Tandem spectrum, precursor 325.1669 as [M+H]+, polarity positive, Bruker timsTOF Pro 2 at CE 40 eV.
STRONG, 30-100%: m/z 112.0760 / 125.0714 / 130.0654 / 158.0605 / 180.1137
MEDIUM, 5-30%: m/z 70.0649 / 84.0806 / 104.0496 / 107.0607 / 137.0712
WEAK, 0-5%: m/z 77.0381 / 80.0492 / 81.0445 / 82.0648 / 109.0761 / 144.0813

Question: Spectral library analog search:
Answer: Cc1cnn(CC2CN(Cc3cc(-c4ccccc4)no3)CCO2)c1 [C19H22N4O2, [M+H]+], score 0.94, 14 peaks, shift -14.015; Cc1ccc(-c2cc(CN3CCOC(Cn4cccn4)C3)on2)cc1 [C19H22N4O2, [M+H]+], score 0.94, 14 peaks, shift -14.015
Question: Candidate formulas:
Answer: C18H20N4O2 (+3.1 ppm), C11H17FN10O (+7.8 ppm), C11H25FN6S2 (+9.3 ppm); 33 CHNOPSFCl formulas within 10 ppm
Question: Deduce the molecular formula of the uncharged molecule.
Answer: C18H20N4O2
Question: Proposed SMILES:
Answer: c1ccc(-c2cc(CN3CCOC(Cn4cccn4)C3)on2)cc1
